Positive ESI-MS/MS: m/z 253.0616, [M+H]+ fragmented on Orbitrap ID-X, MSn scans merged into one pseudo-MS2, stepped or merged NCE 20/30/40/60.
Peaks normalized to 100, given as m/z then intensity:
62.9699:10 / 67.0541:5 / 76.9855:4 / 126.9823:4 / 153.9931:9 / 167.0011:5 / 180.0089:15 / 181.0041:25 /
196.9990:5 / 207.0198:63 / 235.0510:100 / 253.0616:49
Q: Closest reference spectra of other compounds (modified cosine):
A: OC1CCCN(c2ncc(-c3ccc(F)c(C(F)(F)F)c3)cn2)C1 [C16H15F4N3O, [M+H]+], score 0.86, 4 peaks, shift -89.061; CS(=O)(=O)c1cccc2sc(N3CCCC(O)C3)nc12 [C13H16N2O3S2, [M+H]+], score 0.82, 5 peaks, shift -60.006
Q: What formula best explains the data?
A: C9H11F3N2OS
Q: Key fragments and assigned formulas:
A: 235.0510 C9H10F3N2S+; 207.0198 C7H6F3N2S+; 181.0041 C5H4F3N2S+; 180.0089 C6H5F3NS+; 153.9931 C4H3F3NS+
Q: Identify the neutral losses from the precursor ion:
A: H2O (water) to 235.0510
Q: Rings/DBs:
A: 4
Q: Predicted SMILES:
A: FC(F)(F)c1cnc(N2CCCC(O)C2)s1
